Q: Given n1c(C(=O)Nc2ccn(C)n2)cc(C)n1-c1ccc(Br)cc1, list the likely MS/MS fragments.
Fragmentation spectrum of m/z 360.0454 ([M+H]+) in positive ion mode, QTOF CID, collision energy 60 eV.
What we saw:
Abundant [> 30 %]: 184.0634 [C9H6N5+]	183.0555 [C11H7N2O+]	158.0837 [C10H10N2+]	157.0763 [C10H9N2+]	156.0686 [C10H8N2+]	143.0369	130.0653	124.0509 [C5H6N3O+]	117.0580	115.0420	96.0567 [C4H6N3+] | Less abundant [5–30 %]: 207.0672	155.0604 [C10H7N2+]	129.0575	90.0471	88.0312
Collision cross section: 177.7
